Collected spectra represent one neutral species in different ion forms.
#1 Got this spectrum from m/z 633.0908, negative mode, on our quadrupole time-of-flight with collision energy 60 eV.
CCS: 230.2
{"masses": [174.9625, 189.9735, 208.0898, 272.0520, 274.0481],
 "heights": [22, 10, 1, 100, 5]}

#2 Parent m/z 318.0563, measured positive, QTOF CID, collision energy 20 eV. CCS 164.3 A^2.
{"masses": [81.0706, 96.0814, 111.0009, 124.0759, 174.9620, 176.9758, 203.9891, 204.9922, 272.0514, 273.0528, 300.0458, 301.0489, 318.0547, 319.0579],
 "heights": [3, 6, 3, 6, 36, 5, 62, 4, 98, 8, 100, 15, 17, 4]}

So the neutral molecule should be 317.0490 from 633.0908 as [2M-H]-, 317.0490 from 318.0563 as [M+H]+.
Q: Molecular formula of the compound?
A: C13H16ClNO4S
Q: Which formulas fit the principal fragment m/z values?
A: from the [M+H]+ precursor, 300.0458 C13H15ClNO3S+, 272.0514 C12H15ClNO2S+, 203.9891 C7H7ClNO2S+, 174.9620 C6H4ClO2S+, 96.0814 C6H10N+
Q: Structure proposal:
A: CCC1C(C(=O)O)CCN1S(=O)(=O)c1cccc(Cl)c1
